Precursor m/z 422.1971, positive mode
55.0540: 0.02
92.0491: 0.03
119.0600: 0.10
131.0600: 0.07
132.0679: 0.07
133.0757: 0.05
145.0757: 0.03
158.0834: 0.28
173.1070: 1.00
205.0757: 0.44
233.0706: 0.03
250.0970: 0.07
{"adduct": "[M+H]+", "formula": "C26H23N5O", "fragments": "205.0757 C14H9N2+; 173.1070 C11H13N2+; 158.0834 C10H10N2+; 131.0600 C8H7N2+; 119.0600 C7H7N2+", "smiles": "C(=O)(NC(c1nc2ccccc2[nH]1)C(C)C)c1cc(-c2cccnc2)nc2ccccc12", "instrument": "Orbitrap ID-X", "collision_energy": "NCE 60"}
